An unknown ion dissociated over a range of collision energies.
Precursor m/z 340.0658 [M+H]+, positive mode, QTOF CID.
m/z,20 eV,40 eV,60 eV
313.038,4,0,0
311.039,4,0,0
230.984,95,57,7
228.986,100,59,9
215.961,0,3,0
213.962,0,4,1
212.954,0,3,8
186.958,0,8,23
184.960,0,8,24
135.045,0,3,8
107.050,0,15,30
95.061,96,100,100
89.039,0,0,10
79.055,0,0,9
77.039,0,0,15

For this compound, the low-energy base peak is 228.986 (C9H10BrO2+) and the high-energy base peak is 95.061 (C5H7N2+).
fragments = 228.986 C9H10BrO2+, 184.960 C7H6BrO+, 107.050 C7H7O+, 95.061 C5H7N2+, 89.039 C7H5+, 77.039 C6H5+
formula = C14H18BrN3O2
smiles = c1nn(C)cc1CNCc1cc(OC)c(OC)cc1Br
name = [(2-bromo-4,5-dimethoxyphenyl)methyl][(1-methyl-1H-pyrazol-4-yl)methyl]amine
